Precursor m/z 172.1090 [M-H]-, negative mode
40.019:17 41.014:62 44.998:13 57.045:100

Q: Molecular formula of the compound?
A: C7H15N3O2
Q: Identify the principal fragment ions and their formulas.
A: 57.045 C2H5N2-; 44.998 CHO2-; 41.014 CHN2-; 40.019 C2H2N-
Q: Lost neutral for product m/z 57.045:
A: C5H9NO2
Q: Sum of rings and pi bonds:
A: 2
Q: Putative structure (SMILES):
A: CC(N)=NCCCC(N)C(=O)O
Q: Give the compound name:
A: N5-(1-Iminoethyl)ornithine
Q: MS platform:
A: Orbitrap ID-X
Q: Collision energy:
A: 60% (normalized)
